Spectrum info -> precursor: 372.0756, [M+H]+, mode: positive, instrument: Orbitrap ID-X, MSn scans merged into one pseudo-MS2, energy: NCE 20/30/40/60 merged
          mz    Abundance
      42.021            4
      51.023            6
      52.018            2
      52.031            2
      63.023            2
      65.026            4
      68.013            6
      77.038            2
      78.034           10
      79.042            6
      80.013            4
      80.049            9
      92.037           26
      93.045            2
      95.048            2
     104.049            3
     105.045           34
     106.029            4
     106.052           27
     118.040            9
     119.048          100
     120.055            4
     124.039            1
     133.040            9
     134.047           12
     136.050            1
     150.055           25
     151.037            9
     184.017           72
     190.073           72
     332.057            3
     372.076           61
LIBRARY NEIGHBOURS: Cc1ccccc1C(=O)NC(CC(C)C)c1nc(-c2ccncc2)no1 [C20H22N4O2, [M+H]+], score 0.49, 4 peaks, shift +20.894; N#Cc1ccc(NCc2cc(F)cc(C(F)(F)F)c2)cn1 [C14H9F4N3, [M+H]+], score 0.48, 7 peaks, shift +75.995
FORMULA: C16H13N5O4S
FRAGMENTS: 184.017 C6H6N3O2S+, 150.055 C8H8NO2+, 119.048 C6H5N3+
SMILES: c1c(S(=O)(=O)N(CC#N)c2ccc3c(c2)OCCO3)ccc2nncn12
NAME: N-(CYANOMETHYL)-N-(2,3-DIHYDRO-1,4-BENZODIOXIN-6-YL)-[1,2,4]TRIAZOLO[4,3-A]PYRIDINE-6-SULFONAMIDE
